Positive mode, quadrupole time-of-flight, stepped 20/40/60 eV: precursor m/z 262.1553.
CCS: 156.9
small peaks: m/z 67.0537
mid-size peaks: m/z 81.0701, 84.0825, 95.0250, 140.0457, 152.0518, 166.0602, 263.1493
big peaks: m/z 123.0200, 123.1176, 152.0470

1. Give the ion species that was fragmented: [M+H]+
2. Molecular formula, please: C14H19N3O2
3. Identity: 6-[1-(propan-2-yl)-2-azaspiro[3.3]heptane-2-carbonyl]-2,3-dihydropyridazin-3-one
4. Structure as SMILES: CC(C)C1N(C(=O)c2ccc(=O)[nH]n2)CC12CCC2
